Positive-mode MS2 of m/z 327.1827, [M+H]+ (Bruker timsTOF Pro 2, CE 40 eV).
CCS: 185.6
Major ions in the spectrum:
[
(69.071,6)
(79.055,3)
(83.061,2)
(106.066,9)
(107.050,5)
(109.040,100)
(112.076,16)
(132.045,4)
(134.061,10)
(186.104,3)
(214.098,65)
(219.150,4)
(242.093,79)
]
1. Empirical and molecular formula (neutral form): C18H22N4O2
2. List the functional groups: amide, benzene ring, piperidine, pyrazole
3. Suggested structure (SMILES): C1CCN(C(=O)c2cc(NC(=O)c3cn[nH]c3C)ccc2C)CC1
